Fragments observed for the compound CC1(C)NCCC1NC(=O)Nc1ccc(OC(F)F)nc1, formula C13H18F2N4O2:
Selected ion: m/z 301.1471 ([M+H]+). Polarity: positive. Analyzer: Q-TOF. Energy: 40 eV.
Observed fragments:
  [119.024,1000]
  [98.097,767]
  [86.097,717]
  [187.032,545]
  [115.123,416]
  [139.031,410]
  [167.026,231]
  [137.035,172]
CCS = 173.4
